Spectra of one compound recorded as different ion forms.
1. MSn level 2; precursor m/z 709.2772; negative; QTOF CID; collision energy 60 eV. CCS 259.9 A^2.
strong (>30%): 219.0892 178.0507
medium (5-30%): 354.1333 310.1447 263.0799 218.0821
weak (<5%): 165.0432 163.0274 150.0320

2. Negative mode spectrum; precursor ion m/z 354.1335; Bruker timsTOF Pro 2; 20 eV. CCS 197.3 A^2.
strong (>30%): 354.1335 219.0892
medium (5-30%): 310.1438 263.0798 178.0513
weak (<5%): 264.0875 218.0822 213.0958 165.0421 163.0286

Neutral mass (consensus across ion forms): 355.1422 from 709.2772 as [2M-H]-; 355.1408 from 354.1335 as [M-H]-
Empirical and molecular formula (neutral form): C20H21NO5
Annotated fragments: from the [M-H]- precursor, 310.1438 C19H20NO3-; 263.0798 C13H13NO5-; 219.0892 C12H13NO3-; 178.0513 C9H8NO3-
Best-matching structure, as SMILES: c1c(C(=O)N2CCC(C(=O)O)C2)ccc(OCc2ccccc2)c1OC
